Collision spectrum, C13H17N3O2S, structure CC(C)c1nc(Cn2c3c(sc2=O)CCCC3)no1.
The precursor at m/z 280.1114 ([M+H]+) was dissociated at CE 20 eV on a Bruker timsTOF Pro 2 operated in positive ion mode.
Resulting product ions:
strong (>30%): 140.053 150.103 168.048 210.070 220.145 280.113
medium (5-30%): 125.072 202.135
weak (<5%): 108.081 167.064
